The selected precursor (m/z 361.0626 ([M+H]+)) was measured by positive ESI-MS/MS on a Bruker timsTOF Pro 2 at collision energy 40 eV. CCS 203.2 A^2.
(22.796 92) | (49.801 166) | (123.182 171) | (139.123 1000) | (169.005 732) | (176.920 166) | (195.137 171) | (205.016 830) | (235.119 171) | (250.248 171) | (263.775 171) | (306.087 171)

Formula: C14H17ClN2O5S
Precursor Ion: C14H18ClN2O5S+
Fragments: 169.005 C8H6ClO2+
Smiles: Cc1c(Cl)cc(C(=O)O)cc1S(=O)(=O)N1CCCC(C(N)=O)C1
